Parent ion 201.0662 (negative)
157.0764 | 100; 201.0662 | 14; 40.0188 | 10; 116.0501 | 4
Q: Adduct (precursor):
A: [M-H]-
Q: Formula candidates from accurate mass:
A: C6H11ClN6 (+0.5 ppm), C8H14ClF3 (-0.7 ppm), C6H10F4N2O (+2.7 ppm), C11H10N2O2 (-3.7 ppm)
Q: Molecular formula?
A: C11H10N2O2
Q: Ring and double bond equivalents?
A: 8
Q: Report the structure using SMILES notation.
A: Cc1ccccc1-c1cc(C(=O)O)[nH]n1
Q: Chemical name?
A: 3-(2-methylphenyl)-1H-pyrazole-5-carboxylic acid
Q: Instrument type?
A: Orbitrap ID-X
Q: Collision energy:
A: NCE 15%
